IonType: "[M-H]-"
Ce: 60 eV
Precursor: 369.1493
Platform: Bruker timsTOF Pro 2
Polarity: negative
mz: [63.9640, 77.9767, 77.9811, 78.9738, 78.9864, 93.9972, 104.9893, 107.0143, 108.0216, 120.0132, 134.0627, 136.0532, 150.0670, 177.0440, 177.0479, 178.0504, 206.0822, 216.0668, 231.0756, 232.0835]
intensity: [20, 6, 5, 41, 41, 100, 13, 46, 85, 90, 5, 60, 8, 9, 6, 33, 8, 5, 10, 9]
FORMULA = C17H26N2O5S
SMILES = CCOc1ccc(OCC)c(C(=O)N2CCC(NS(C)(=O)=O)CC2)c1
